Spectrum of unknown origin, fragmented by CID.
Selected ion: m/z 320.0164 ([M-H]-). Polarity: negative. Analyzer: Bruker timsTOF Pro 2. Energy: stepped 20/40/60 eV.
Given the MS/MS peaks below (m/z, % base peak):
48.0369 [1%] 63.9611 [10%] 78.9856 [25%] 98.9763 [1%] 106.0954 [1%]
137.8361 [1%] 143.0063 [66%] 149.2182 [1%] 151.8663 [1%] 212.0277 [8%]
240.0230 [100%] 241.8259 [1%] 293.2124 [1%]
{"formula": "C12H13ClFNO4S", "smiles": "O=C(Cc1ccc(Cl)c(F)c1)NC1CS(=O)(=O)CC1O"}
